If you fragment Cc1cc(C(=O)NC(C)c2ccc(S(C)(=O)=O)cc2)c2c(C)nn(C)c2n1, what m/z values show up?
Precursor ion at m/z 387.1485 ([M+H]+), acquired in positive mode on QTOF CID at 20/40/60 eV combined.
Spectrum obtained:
s > 30 %: 121.0651	205.1089	387.1495 | m 5–30 %: 103.0547	160.0873	161.0938	162.1030	183.0479
Collision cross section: 178.4
